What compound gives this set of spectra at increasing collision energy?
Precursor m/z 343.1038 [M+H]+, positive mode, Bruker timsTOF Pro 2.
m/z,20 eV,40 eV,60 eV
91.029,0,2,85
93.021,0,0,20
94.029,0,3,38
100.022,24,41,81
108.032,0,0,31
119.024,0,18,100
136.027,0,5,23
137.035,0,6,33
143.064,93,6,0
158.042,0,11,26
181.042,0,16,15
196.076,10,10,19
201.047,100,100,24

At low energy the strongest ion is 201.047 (C8H7F2N2O2+), but at high energy 119.024 (C6H3N2O+) outgrows it.
fragments	201.047 C8H7F2N2O2+, 181.042 C8H6FN2O2+, 158.042 C7H6F2NO+, 143.064 C6H11N2S+, 137.035 C6H5N2O2+, 136.027 C6H4N2O2+, 119.024 C6H3N2O+, 108.032 C5H4N2O+
formula	C14H16F2N4O2S
smiles	CN(CCc1nccs1)C(=O)Nc1cccc(OCC(F)F)n1
name	1-[6-(2,2-difluoroethoxy)pyridin-2-yl]-3-methyl-3-[2-(1,3-thiazol-2-yl)ethyl]urea
